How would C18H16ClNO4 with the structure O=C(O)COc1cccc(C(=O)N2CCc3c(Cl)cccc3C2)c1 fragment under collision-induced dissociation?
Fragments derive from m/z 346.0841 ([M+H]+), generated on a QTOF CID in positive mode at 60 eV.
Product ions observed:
strong (>30%): 77.039 [C6H5+] 81.034 92.026 93.033 [C6H5O+] 105.034 [C7H5O+] 109.029 115.055 [C9H7+] 116.062 [C9H8+] 121.029 [C7H5O2+] 151.038 [C8H7O3+] 176.027 [C10H7ClN+] 179.034 [C9H7O4+]
Ion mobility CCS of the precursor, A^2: 180.8
